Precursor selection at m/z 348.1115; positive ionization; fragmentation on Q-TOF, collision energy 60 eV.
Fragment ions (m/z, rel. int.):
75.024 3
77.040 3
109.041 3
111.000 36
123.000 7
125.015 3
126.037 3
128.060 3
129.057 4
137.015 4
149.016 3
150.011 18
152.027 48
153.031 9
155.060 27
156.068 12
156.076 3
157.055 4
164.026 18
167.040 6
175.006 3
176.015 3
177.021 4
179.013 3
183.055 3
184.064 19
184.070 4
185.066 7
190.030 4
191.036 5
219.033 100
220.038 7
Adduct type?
[M+H]+
Formula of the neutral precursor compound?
C17H18ClN3O3
Which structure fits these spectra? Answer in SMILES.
Cc1c(C(=O)N2CCCC(C(=O)O)C2)cnn1-c1cccc(Cl)c1
